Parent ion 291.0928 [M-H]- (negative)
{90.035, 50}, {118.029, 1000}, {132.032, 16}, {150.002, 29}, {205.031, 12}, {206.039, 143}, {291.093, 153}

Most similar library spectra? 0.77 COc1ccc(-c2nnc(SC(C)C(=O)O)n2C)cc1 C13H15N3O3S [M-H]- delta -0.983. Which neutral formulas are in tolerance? C13H16N4O2S (+2.3 ppm), C10H20N4O2S2 (-9.2 ppm), C16H18FO2P (-9.5 ppm); 39 CHNOPSFCl formulas within 10 ppm. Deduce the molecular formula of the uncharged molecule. C13H16N4O2S. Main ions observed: 206.039 C9H8N3OS-. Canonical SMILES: N(C)(CCC(=O)NC)c1nnc(-c2ccc(O)cc2)s1. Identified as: 3-{[5-(4-hydroxyphenyl)-1,3,4-thiadiazol-2-yl](methyl)amino}-N-methylpropanamide. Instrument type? Bruker timsTOF Pro 2. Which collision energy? stepped 20/40/60 eV. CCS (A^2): 174.3.
